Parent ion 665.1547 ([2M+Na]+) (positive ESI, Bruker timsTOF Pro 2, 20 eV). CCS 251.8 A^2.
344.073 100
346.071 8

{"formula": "C16H16FNO3S", "precursor_ion": "C32H32F2N2NaO6S2+"}
